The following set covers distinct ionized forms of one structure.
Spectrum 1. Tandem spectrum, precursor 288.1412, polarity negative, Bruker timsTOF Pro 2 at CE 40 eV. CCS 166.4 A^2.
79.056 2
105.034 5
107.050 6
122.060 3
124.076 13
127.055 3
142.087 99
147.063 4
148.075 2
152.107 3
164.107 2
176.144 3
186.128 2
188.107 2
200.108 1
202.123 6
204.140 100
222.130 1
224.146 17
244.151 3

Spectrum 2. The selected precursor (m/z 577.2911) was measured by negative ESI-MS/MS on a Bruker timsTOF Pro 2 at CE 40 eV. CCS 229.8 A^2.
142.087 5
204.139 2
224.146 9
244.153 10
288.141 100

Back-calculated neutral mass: 289.1485 from 288.1412 as [M-H]-; 289.1492 from 577.2911 as [2M-H]-.
{"formula": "C14H21F2NO3", "fragments": "from the [2M-H]- precursor, 288.141 C14H20F2NO3-; 224.146 C13H19FNO-; 142.087 C7H12NO2-", "smiles": "CC1CCCN(C(=O)C2CCC(F)(F)CC2)C1C(=O)O"}
